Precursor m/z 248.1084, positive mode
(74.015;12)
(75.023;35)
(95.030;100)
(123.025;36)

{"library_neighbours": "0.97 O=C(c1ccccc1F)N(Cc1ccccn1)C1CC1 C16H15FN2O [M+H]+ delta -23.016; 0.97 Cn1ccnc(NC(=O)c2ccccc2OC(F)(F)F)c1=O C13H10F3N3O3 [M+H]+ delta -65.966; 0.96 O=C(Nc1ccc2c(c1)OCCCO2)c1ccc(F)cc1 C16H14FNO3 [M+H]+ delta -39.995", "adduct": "[M+H-H2O]+", "neutral_mass": "265.1114", "candidate_formulas": "C14H16FNO3 (+1.0 ppm), C12H18F3NS (+1.8 ppm), C17H15NO2 (+5.3 ppm), C9H19N3O4S (+7.8 ppm); 17 CHNOPSFCl formulas within 10 ppm", "formula": "C14H16FNO3", "smiles": "CC(CN(C(=O)c1ccccc1F)C1CC1)C(=O)O", "instrument": "Bruker timsTOF Pro 2", "collision_energy": "60 eV", "ccs": "148.4"}
